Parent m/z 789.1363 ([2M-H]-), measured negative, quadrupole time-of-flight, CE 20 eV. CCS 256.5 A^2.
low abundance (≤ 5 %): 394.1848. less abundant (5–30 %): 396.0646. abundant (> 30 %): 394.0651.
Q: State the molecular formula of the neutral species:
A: C15H17N5O4S2
Q: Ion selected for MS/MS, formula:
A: C30H33N10O8S4-
